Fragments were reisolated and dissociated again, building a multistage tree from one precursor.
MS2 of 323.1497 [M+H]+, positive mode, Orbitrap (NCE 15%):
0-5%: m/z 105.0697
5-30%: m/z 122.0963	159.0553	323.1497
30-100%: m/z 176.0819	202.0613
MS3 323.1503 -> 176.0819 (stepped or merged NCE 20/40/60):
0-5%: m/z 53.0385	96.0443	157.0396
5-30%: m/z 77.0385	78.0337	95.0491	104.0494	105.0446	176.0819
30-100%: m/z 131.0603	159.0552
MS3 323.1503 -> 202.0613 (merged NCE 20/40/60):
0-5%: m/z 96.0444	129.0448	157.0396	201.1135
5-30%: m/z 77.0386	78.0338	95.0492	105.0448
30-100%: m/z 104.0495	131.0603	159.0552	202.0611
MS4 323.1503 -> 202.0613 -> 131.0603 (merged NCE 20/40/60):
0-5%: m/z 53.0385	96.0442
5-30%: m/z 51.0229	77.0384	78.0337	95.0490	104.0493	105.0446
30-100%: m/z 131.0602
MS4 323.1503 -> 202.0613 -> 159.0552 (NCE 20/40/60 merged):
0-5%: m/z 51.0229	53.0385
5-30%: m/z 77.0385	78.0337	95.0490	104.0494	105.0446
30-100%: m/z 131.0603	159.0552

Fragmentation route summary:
C18H19N4O2+ -(C9H9NO)-> C9H10N3O+
C18H19N4O2+ -(C8H11N)-> C10H8N3O2+ -(C2HNO2)-> C8H7N2+
C18H19N4O2+ -(C8H11N)-> C10H8N3O2+ -(CHNO)-> C9H7N2O+
{"formula": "C18H18N4O2", "smiles": "O=C(NCCc1ccccc1)NCc1nccnc1-c1ccoc1"}
